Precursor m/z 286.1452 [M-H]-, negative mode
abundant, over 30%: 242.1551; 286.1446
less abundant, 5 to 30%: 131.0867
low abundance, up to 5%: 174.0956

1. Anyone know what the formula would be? C17H21NO3
2. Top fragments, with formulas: 242.1551 C16H20NO-; 131.0867 C10H11-
3. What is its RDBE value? 8
4. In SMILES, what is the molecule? C1(C(=O)O)CCCN(C(=O)C2(Cc3ccccc3)CC2)C1
5. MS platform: Bruker timsTOF Pro 2
6. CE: 20 eV
7. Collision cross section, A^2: 182.6
